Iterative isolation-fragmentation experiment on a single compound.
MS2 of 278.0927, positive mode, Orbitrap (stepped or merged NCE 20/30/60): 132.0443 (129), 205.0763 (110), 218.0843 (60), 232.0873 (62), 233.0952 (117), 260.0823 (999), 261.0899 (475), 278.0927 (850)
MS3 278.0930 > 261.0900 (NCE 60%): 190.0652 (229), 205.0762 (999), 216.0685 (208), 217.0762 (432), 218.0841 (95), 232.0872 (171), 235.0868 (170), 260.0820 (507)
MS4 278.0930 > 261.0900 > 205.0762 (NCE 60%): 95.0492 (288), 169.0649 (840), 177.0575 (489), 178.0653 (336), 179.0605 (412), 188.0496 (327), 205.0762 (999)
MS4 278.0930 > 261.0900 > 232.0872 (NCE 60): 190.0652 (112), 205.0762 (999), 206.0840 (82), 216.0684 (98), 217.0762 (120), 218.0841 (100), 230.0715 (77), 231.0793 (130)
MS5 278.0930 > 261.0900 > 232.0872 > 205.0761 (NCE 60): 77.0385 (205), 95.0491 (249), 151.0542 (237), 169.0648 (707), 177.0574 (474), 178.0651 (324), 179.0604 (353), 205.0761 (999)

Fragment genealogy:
C16H12N3O2+ -(HO)-> C16H11N3O+ -(CHO)-> C15H10N3+ -(CHN)-> C14H9N2+
1. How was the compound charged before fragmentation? [M+H]+
2. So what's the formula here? C16H11N3O2
3. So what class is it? Indoles and derivatives / Hydroxyindoles
4. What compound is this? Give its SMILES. O=Nc1c(-c2c(O)[nH]c3ccccc23)[nH]c2ccccc12
5. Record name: INDIRUBIN-3'-MONOXIME
